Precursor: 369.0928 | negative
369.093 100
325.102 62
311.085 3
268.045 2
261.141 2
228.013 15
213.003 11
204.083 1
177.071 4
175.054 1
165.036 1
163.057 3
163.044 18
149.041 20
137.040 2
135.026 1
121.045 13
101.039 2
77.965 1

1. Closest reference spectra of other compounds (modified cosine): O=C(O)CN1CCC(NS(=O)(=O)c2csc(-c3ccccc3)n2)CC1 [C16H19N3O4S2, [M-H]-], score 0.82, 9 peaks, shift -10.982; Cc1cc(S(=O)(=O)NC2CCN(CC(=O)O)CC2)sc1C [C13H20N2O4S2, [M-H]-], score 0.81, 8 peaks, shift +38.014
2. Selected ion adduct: [M-H]-
3. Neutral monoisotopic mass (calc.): 370.0999
4. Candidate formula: C16H19FN2O5S
5. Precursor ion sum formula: C16H18FN2O5S-
6. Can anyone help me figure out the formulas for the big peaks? 325.102 C15H18FN2O3S-; 228.013 C9H7FNO3S-; 213.003 C9H6FO3S-; 149.041 C9H6FO-; 121.045 C8H6F-
7. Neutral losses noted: CO2 (carbon dioxide) to 325.102
8. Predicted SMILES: O=S(=O)(NC1CCN(CC(=O)O)CC1)c1oc2ccc(F)cc2c1C
9. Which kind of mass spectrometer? Bruker timsTOF Pro 2
10. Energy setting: stepped 20/40/60 eV
11. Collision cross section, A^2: 197.2
